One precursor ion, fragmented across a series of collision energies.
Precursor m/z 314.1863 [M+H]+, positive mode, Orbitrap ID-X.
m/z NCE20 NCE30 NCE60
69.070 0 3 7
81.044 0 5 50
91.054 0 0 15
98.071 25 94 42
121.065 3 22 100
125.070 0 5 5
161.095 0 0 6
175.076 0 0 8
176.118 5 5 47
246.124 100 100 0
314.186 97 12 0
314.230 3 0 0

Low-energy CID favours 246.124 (C13H16N3O2+), whereas high-energy CID favours 121.065 (C8H9O+).
FRAGMENTS: 246.124 C13H16N3O2+, 176.118 C10H14N3+, 121.065 C8H9O+, 98.071 C4H8N3+, 91.054 C7H7+, 81.044 C4H5N2+
FORMULA: C18H23N3O2
SMILES: O=C(Cc1cccc(OC)c1)Nc1cnn(C2CCCC2)c1C
